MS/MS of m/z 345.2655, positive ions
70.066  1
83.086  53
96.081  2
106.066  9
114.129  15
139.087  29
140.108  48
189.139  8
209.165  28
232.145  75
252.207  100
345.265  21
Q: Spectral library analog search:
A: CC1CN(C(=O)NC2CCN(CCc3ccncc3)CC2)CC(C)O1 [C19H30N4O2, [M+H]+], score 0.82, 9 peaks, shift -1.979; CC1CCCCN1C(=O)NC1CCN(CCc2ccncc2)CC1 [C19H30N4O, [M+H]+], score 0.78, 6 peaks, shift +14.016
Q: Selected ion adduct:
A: [M+H]+
Q: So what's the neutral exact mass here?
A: 344.2576
Q: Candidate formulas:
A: C20H32N4O (+1.8 ppm), C19H37ClN2O (-3.5 ppm), C15H32F4N4 (+5.6 ppm); 11 CHNOPSFCl formulas within 10 ppm
Q: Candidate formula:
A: C20H32N4O
Q: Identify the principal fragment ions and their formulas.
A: 252.207 C14H26N3O+, 232.145 C13H18N3O+, 140.108 C8H14NO+, 139.087 C7H11N2O+, 83.086 C6H11+
Q: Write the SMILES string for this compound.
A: CN(C(=O)NC1CCN(CCc2ccncc2)CC1)C1CCCCC1
Q: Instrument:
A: Bruker timsTOF Pro 2
Q: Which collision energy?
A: 20/40/60 eV combined
Q: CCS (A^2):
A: 184.5
